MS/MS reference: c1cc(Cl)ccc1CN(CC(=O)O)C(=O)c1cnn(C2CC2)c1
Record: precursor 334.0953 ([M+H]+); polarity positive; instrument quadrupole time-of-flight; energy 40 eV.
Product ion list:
mz 135.056 intens 1000 "C7H7N2O+"
mz 125.016 intens 611 "C7H6Cl+"
mz 95.025 intens 77 "C4H3N2O+"
mz 95.035 intens 22
